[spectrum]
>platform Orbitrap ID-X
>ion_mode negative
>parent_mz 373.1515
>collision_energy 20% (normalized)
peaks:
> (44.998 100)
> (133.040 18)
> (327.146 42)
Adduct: [M+HCOO]-
Neutral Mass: 328.1535
Formula: C17H20N4O3
Precursor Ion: C18H21N4O5-
Smiles: c1c(-c2ccco2)cnn1CCNC(=O)CCc1c(C)noc1C
